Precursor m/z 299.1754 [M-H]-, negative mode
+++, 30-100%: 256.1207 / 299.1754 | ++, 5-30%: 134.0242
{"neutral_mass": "300.1838", "candidate_formulas": "C13H25ClN6 (-0.8 ppm), C15H28ClF3 (-1.6 ppm), C18H24N2O2 (-3.7 ppm); 9 CHNOPSFCl formulas within 5 ppm", "formula": "C18H24N2O2", "name": "N-(4-isopropoxyphenyl)-3-methyl-2-(1H-pyrrol-1-yl)butanamide", "smiles": "CC(C)Oc1ccc(NC(=O)C(C(C)C)n2cccc2)cc1", "instrument": "Orbitrap ID-X", "collision_energy": "20% (normalized)"}
